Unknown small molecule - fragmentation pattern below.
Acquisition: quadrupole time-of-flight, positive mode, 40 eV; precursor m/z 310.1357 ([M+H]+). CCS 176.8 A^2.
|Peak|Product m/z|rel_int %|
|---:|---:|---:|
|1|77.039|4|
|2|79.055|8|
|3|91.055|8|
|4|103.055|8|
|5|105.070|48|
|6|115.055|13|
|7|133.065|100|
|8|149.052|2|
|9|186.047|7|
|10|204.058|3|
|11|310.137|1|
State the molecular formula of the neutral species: C18H16FN3O
Write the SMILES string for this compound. CCc1ccccc1C(=O)Nc1c[nH]nc1-c1ccccc1F
